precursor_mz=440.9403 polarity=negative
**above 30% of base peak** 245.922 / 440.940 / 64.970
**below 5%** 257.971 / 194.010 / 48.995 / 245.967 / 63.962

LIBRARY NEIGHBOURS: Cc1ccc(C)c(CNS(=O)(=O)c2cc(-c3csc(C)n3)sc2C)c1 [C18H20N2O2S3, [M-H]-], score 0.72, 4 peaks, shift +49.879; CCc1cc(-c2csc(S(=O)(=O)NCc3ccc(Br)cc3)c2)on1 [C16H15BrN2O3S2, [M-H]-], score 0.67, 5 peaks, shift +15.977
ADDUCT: [M-H]-
FORMULA: C16H15BrN2O2S3
FRAGMENTS: 257.971 C9H8NO2S3-, 245.922 C7H5BrNO2S-, 64.970 HO2S-
SMILES: Cc1nc(-c2cc(S(=O)(=O)NCc3ccc(Br)cc3)c(C)s2)cs1
INSTRUMENT: Orbitrap ID-X
COLLISION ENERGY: NCE 20
